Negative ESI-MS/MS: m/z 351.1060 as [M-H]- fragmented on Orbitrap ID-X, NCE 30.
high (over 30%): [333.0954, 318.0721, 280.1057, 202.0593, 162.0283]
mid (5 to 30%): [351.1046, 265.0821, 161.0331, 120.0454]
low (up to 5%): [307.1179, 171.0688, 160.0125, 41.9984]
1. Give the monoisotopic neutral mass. 352.1147
2. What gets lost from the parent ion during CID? H2O (water) to 333.0954
3. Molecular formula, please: C16H15F3N4O2
4. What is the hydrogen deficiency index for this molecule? 10
5. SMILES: CC1(C)c2cccc(C(=O)NO)c2CN1c1cnc(C(F)(F)F)cn1
